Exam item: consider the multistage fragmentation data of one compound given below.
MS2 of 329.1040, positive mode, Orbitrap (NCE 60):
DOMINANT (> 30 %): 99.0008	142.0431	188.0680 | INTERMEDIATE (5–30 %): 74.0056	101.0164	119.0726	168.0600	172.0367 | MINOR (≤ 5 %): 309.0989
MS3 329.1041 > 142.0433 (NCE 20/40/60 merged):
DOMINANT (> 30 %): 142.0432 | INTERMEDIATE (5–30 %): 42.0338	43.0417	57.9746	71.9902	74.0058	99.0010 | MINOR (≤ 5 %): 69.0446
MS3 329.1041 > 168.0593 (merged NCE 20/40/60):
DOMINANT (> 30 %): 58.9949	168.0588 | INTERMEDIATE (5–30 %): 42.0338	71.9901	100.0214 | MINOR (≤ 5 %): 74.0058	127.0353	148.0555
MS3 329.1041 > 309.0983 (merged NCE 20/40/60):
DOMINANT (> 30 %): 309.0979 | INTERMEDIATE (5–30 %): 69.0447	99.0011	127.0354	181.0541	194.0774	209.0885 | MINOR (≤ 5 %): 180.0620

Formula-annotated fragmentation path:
C14H16F3N4S+ -(C9H8F3N)-> C5H8N3S+
C14H16F3N4S+ -(C7H6F3N)-> C7H10N3S+
C14H16F3N4S+ -(FH)-> C14H15F2N4S+
How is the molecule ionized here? [M+H]+. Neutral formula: C14H15F3N4S. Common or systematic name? 1-(5-methyl-1,3,4-thiadiazol-2-yl)-4-[3-(trifluoromethyl)phenyl]piperazine. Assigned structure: Cc1nnc(N2CCN(c3cccc(C(F)(F)F)c3)CC2)s1.
